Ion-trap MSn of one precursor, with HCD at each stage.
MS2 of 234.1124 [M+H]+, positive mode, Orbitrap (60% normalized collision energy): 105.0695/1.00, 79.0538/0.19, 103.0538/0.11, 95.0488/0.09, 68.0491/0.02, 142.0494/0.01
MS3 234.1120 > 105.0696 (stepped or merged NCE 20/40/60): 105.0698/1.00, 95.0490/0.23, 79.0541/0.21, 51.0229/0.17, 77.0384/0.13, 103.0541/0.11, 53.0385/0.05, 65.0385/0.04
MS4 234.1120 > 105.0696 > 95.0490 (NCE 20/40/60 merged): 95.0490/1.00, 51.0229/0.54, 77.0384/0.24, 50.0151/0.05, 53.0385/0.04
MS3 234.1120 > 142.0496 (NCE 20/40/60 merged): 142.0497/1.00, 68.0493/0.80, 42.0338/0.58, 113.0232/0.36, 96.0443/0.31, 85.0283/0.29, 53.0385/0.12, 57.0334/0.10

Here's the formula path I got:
C13H16NO3+ -(C5H7NO3)-> C8H9+
C13H16NO3+ -(C7H8)-> C6H8NO3+
1. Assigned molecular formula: C13H15NO3
2. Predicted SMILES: Cc1ccc(CN2CC(C(=O)O)CC2=O)cc1
